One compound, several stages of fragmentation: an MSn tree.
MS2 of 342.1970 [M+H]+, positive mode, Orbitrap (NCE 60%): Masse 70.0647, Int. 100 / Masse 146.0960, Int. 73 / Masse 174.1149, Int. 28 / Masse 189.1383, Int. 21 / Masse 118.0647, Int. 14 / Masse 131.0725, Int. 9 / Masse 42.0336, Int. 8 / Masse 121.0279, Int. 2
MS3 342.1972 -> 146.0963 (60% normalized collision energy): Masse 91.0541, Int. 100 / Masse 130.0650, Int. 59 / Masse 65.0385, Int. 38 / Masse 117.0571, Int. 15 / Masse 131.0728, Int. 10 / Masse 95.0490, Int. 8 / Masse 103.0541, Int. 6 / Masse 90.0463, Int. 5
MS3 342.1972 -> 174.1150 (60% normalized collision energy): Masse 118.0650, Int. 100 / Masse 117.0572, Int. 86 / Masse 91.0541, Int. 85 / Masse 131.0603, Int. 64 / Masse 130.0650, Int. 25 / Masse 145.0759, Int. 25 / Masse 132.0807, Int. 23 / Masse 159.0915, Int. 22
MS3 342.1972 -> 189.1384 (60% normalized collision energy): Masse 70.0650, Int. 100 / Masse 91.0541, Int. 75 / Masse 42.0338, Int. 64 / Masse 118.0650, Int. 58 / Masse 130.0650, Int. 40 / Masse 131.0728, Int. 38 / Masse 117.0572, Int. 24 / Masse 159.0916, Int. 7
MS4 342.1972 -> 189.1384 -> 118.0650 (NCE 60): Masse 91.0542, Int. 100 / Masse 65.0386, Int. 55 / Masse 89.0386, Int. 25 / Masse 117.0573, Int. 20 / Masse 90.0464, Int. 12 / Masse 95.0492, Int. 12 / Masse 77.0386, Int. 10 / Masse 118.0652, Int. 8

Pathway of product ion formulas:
C20H25FN3O+ -(C10H13FN2O)-> C10H12N+
C20H25FN3O+ -(C9H11FNO)-> C11H14N2+
C20H25FN3O+ -(C8H8FNO)-> C12H17N2+ -(C4H9N)-> C8H8N+
Question: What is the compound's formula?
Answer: C20H24FN3O
Question: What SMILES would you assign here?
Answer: c1(C)ccccc1N1CCN(CCC(=O)Nc2ccc(F)cc2)CC1
